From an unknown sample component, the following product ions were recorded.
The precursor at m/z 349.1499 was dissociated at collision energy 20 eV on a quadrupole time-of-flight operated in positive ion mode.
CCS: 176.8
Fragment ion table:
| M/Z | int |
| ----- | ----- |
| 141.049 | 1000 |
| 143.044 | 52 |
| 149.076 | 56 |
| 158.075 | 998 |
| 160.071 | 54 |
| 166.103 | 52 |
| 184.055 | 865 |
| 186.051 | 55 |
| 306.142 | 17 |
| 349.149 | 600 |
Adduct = [M+H]+
Neutral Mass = 348.1420
Precursor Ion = C17H22FN4OS+
Formula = C17H21FN4OS
Groups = aniline nitrogen, urea, benzene ring, thiazole, aryl fluoride
Smiles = C(=O)(NCc1csc(N(C)C)n1)NCC1(c2ccccc2F)CC1
